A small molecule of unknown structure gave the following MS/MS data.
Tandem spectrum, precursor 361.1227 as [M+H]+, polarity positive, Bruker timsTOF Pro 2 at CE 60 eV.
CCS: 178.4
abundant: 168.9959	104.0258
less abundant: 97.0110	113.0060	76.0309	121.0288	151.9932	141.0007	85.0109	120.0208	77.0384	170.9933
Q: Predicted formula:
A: C18H20N2O4S
Q: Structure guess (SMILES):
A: CCNC(=O)c1cccc(NC(=O)c2ccccc2S(=O)(=O)CC)c1
